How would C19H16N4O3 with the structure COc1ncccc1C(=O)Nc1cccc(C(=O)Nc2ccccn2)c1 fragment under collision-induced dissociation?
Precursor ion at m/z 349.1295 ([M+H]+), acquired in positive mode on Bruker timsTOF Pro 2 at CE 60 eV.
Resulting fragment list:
78.0341 111 C5H4N+
80.0496 59 C5H6N+
96.0449 72 C5H6NO+
106.0295 38 C6H4NO+
108.0450 30 C6H6NO+
136.0400 999 C7H6NO2+
170.0608 34
177.0451 43 C12H5N2+
195.0554 24 C12H7N2O+
Ion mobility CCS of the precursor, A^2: 192.9
